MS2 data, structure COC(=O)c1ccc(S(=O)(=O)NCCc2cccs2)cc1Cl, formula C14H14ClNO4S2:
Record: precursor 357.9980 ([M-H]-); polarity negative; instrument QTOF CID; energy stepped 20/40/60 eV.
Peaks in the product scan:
(357.9984; 100) <C14H13ClNO4S2-> | (185.0015; 29) | (232.9687; 25) <C8H6ClO4S-> | (294.0368; 25) | (97.0125; 24) <C5H5S-> | (111.0010; 17) <C6H4Cl-> | (184.0172; 14) | (247.9789; 12) <C8H7ClNO4S-> | (141.0119; 7) <C7H6ClO-> | (96.0046; 6) <C5H4S-> | (169.0064; 5) <C8H6ClO2-> | (148.0404; 3) | (105.0351; 3) <C7H5O-> | (125.9877; 2)
